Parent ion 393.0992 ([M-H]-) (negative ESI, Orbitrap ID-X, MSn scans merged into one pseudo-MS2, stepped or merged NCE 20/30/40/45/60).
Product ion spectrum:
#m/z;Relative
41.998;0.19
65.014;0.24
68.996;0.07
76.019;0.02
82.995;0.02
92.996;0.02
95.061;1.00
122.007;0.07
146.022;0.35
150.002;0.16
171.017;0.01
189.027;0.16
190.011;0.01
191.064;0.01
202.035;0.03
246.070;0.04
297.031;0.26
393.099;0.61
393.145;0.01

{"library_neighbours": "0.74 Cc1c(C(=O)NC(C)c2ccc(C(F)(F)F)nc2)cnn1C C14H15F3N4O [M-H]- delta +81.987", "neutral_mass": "394.1075", "candidate_formulas": "C11H25F2N4O3PS2 (-2.3 ppm), C18H17F3N4OS (-2.6 ppm), C14H28ClFO5S2 (+3.6 ppm); 94 CHNOPSFCl formulas within 5 ppm", "formula": "C18H17F3N4OS", "precursor_ion": "C18H16F3N4OS-", "fragments": "297.031 C13H8F3N2OS-; 150.002 C7H4NOS-; 146.022 C6H3F3N-; 95.061 C5H7N2-; 41.998 CNO-", "smiles": "c1c(C)nn(C(CNC(=O)c2ccc(C(F)(F)F)nc2)c2ccsc2)c1C"}
